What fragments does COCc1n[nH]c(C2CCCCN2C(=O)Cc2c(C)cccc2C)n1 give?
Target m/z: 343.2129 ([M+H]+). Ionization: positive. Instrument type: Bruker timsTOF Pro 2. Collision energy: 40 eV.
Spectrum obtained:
dominant (>30%): [84.081 [C5H10N+],114.067 [C4H8N3O+],119.086 [C9H11+]]
intermediate (5-30%): [82.041 [C3H4N3+],148.088 [C8H10N3+],197.140 [C9H17N4O+]]
minor (<5%): [91.055 [C7H7+],96.081 [C6H10N+],165.115 [C8H13N4+],180.114 [C9H14N3O+],266.166]
Ion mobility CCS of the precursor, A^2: 183.6
